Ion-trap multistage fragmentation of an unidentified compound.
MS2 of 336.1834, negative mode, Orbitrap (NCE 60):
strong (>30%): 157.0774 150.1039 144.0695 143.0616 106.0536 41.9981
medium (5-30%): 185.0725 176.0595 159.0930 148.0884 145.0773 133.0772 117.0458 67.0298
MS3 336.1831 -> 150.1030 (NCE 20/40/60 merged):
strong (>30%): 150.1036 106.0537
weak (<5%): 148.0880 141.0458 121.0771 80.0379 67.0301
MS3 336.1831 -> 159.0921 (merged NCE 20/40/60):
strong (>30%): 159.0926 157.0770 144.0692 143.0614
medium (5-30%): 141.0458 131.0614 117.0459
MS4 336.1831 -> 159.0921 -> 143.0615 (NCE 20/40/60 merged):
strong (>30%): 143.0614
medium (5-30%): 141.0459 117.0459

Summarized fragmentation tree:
C19H22N5O- -(C11H10N2O)-> C8H12N3-
C19H22N5O- -(C9H11N3O)-> C10H11N2- -(CH4)-> C9H7N2-
1. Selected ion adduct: [M-H]-
2. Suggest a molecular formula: C19H23N5O
3. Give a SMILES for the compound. CCc1nc2ccccc2n1CC(=O)N1CCCCC1c1ncc[nH]1
